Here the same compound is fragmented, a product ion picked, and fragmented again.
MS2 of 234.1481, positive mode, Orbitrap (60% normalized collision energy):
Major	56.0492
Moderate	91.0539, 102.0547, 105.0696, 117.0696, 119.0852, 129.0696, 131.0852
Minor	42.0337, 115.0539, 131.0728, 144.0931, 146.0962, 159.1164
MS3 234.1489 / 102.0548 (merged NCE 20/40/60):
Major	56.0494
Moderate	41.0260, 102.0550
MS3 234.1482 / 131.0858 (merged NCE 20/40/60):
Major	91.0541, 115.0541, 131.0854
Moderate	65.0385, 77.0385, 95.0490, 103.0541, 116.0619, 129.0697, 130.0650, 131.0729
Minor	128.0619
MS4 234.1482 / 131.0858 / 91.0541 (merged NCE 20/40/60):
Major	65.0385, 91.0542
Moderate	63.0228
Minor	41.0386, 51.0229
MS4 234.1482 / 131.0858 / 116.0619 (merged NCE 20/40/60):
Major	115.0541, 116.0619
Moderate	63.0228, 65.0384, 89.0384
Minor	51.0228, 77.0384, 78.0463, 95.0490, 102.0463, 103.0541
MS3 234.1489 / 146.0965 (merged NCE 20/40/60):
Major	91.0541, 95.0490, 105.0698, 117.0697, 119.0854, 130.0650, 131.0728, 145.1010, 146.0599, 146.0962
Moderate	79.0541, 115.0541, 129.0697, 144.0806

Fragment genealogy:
C14H20NO2+, minus C10H12 gives C4H8NO2+
C14H20NO2+, minus C4H9NO2 gives C10H11+, minus C3H4 gives C7H7+
C14H20NO2+, minus C4H9NO2 gives C10H11+, minus CH3 gives C9H8+
C14H20NO2+, minus C4H8O2 gives C10H12N+
1. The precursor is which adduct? [M+H]+
2. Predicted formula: C14H19NO2
3. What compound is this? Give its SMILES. c1cccc(C2CC(C)N(CC(=O)O)C2)c1C
